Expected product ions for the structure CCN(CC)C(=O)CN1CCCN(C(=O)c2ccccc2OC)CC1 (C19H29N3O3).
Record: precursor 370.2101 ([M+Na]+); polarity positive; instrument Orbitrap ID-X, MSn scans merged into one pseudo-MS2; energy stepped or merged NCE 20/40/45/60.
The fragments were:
big peaks [over 30%] | 77.038; 92.026; 94.065; 95.049; 112.075; 135.044; 136.047; 370.210
mid-size peaks [5 to 30%] | 51.023; 64.031; 220.038; 292.174
